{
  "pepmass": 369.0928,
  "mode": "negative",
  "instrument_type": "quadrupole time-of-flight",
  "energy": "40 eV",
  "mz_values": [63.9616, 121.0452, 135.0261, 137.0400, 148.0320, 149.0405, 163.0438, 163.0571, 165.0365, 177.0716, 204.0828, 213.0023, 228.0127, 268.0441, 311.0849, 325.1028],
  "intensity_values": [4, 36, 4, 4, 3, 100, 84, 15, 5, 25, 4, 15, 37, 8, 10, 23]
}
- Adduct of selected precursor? [M-H]-
- Possible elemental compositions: C15H25F2O2PS2 (-0.2 ppm), C16H19FN2O5S (+0.6 ppm), C19H24ClFS2 (+2.4 ppm), C11H14N8O7 (+4.1 ppm), C22H14F4O (+5.4 ppm); 142 CHNOPSFCl formulas within 10 ppm
- From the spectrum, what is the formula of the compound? C16H19FN2O5S
- Interpreted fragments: 325.1028 C15H18FN2O3S-, 311.0849 C14H16FN2O3S-, 213.0023 C9H6FO3S-, 149.0405 C9H6FO-, 121.0452 C8H6F-
- Total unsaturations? 8
- Report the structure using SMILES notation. C(C(=O)O)N1CCC(NS(=O)(=O)c2oc3ccc(F)cc3c2C)CC1
- Which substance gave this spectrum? 2-[4-(5-fluoro-3-methyl-1-benzofuran-2-sulfonamido)piperidin-1-yl]acetic acid
